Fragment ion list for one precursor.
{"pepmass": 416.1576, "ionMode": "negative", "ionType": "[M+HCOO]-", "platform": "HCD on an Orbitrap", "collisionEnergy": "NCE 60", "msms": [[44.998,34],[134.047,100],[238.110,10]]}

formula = C18H21N5O4
smiles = OCC1OC(n2cnc3c(NCCc4ccccc4)ncnc32)C(O)C1O
